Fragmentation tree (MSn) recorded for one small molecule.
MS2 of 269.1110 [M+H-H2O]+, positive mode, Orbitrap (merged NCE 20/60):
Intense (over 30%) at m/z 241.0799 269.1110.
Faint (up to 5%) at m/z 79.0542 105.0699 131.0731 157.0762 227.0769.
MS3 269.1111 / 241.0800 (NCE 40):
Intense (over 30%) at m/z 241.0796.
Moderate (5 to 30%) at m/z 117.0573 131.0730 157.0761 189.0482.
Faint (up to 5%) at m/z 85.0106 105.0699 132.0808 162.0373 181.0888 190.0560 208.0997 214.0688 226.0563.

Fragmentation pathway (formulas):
C16H17N2S+, minus C2H4 gives C14H13N2S+
{"formula": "C16H18N2OS", "smiles": "Cc1ccc(C(=O)Cn2c3c(sc2=N)CCCC3)cc1", "name": "pifithrin"}
